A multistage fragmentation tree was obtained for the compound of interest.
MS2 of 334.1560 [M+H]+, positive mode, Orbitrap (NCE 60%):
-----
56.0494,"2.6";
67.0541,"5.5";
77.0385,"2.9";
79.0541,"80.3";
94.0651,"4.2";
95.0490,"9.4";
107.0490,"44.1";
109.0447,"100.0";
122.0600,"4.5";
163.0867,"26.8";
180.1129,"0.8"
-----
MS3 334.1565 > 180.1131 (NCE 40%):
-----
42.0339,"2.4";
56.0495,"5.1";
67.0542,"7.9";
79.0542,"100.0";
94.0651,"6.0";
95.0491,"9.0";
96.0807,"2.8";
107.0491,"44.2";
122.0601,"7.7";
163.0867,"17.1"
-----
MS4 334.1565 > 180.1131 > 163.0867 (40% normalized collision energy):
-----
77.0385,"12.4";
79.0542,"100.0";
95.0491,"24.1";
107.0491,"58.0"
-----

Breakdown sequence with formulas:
C17H21FN3O3+ -(C8H7FO2)-> C9H14N3O+ -(H3N)-> C9H11N2O+
Based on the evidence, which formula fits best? C17H20FN3O3. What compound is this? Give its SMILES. c1cc(F)ccc1CC(=O)NCC1CC(c2nc(C)no2)CC1O.
